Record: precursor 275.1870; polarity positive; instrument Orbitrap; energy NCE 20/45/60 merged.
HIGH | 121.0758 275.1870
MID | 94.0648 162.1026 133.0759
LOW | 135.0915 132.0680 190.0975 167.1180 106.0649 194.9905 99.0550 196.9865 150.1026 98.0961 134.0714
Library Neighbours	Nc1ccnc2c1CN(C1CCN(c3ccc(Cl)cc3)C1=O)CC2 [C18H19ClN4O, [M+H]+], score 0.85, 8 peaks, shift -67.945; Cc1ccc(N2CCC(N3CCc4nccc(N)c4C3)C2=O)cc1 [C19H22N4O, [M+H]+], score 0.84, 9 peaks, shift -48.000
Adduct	[M+H]+
Candidate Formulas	C15H22N4O (+1.3 ppm), C15H30S2 (+3.0 ppm), C13H27N2O2P (-4.7 ppm); 4 CHNOPSFCl formulas within 5 ppm
Formula	C15H22N4O
Fragments	190.0975 C10H12N3O+, 167.1180 C9H15N2O+, 162.1026 C9H12N3+, 135.0915 C8H11N2+, 133.0759 C8H9N2+, 132.0680 C8H8N2+, 121.0758 C7H9N2+, 94.0648 C6H8N+
Rdbe	7
Smiles	Nc1ccnc2c1CN(CC(=O)NCC1CCC1)CC2
Name	2-(4-amino-5,6,7,8-tetrahydro-1,6-naphthyridin-6-yl)-N-(cyclobutylmethyl)acetamide
